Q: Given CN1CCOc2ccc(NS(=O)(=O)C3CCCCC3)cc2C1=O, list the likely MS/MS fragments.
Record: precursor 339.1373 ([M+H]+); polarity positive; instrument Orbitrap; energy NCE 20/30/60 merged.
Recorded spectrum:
peaks = [(55.0542,19),(58.0651,10),(72.0443,3),(83.0854,6),(106.0650,2),(108.0442,41),(134.0598,8),(136.0392,7),(136.0756,3),(152.0340,12),(191.0814,11),(192.0895,2),(193.0972,100),(239.0486,28),(339.1372,77)]
